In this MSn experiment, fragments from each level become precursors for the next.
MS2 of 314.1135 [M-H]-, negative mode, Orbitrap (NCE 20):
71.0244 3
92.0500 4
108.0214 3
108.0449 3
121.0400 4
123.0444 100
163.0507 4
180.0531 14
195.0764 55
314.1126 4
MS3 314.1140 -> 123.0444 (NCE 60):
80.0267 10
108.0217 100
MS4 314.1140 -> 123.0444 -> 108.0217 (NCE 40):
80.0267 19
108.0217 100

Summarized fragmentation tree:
C16H16N3O4- -(C9H9N3O2)-> C7H7O2- -(CH3)-> C6H4O2-
- Top-ranked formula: C16H17N3O4
- Best-matching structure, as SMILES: COc1ccccc1OCC(=O)NNC(=O)Nc1ccccc1
